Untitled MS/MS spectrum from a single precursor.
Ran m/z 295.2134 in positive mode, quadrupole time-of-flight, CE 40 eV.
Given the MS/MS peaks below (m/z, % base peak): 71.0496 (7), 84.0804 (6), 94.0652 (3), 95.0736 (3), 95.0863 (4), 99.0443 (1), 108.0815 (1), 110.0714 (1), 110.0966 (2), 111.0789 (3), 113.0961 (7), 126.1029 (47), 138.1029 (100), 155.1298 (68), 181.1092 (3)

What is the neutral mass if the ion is [M+H]+? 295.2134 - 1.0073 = 294.2061 Da.
Mass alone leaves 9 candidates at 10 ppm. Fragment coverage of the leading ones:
C8H26N10S -0.5 ppm, 58%
C15H26N4O2 +1.9 ppm, 100%
C13H31N2O3P -3.8 ppm, 95%
Note: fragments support C15H26N4O2 best. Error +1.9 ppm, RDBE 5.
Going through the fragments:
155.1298 C7H15N4+, loss of C8H12O2
138.1029 C7H12N3+, loss of C8H15NO2
126.1029 C6H12N3+, loss of C9H15NO2
113.0961 C7H13O+, loss of C8H14N4O
95.0863 C7H11+, loss of C8H16N4O2
84.0804 C5H10N+, loss of C10H17N3O2
71.0496 C4H7O+, loss of C11H20N4O
Suggested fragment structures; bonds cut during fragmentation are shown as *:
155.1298 *NCc1nnc(C(C)C)n1C
138.1029 *Cc1nnc(C(C)C)n1C
126.1029 *c1nnc(C(C)C)n1C
113.0961 *C1CCCOC1CC
Structure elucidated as CCC1OCCCC1C(=O)NCc1nnc(C(C)C)n1C; its formula is C15H26N4O2.
